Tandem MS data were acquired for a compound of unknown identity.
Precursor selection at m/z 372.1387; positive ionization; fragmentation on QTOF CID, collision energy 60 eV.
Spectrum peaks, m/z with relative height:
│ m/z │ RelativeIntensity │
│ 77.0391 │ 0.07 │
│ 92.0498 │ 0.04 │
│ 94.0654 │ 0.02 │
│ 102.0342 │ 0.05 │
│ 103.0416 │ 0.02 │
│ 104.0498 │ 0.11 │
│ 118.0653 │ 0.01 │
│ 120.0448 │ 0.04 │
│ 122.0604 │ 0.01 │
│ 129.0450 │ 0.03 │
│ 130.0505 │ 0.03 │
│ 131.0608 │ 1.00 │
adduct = [M+H]+
neutral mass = 371.1304
fragments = 131.0608 C8H7N2+; 104.0498 C7H6N+; 77.0391 C6H5+
formula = C19H21N3O3S
smiles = c1(N(C(=O)CN(c2cccc(C#N)c2)S(C)(=O)=O)C(C)C)ccccc1
